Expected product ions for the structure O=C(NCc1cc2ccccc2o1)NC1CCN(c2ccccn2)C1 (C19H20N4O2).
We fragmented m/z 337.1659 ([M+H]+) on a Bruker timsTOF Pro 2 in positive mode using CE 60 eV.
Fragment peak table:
{"peakList": [[77.040, 0.12], [78.035, 0.16], [103.055, 0.13], [119.061, 0.11], [131.050, 1.00], [132.069, 0.18], [145.077, 0.09], [147.093, 0.27]]}
Ion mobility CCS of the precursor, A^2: 173.5
